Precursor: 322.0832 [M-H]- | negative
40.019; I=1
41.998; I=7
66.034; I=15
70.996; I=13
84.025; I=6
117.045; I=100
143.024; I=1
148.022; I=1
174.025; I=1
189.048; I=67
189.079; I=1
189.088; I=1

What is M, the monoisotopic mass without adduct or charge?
323.0904
Give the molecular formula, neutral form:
C15H15F2N3OS
Which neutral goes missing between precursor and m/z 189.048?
C5H5F2NO
What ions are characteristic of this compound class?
41.998 = cyanate
Elucidated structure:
Cc1csc(-c2ccc(NC(=O)N3CCC(F)(F)C3)cc2)n1
MS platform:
Orbitrap ID-X
Collision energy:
60% (normalized)
